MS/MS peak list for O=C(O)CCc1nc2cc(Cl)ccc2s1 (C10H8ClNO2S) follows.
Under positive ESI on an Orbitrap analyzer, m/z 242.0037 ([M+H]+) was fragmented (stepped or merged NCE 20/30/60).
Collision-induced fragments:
strong (>30%): 223.9932 195.9983 142.9716
medium (5-30%): 181.9827 242.0036 44.9792 108.0026
weak (<5%): 138.0104 161.0293 169.9825 160.0215
